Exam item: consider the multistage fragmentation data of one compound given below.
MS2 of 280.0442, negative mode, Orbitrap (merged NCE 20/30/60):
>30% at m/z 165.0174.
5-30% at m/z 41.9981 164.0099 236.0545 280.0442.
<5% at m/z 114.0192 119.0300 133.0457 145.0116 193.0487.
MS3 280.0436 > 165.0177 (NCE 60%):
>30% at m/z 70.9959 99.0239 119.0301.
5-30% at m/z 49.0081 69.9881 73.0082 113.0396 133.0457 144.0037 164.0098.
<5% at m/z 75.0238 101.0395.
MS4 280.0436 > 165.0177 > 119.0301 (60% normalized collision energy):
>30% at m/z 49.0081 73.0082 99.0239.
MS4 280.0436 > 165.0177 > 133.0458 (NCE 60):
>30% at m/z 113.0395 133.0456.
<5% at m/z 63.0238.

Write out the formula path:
C13H11FNO3S- -(C4H5NO3)-> C9H6FS- -(CH2S)-> C8H4F-
C13H11FNO3S- -(C4H5NO3)-> C9H6FS- -(S)-> C9H6F-
{"adduct": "[M-H]-", "formula": "C13H12FNO3S", "smiles": "Cc1c(C(=O)NC(C)C(=O)O)sc2ccc(F)cc12"}
